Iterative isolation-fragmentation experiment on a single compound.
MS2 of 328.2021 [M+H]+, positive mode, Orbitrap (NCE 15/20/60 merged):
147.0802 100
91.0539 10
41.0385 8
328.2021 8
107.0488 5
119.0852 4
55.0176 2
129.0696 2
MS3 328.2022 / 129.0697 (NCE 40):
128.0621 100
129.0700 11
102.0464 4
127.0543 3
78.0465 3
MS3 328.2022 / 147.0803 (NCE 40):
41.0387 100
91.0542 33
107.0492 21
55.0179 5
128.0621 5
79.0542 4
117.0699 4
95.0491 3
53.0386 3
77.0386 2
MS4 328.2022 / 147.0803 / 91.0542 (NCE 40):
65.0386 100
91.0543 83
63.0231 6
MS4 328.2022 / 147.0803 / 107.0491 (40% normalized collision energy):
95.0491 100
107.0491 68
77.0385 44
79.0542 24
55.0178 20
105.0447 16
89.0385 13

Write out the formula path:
C19H26N3O2+, minus C9H17N3O2 gives C10H9+
C19H26N3O2+, minus C9H15N3O gives C10H11O+, minus C3H4O gives C7H7+
C19H26N3O2+, minus C9H15N3O gives C10H11O+, minus C3H4 gives C7H7O+
{"formula": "C19H25N3O2", "smiles": "OC1CC(Cn2cccn2)CC1NCc1ccc(OC2CC2)cc1"}
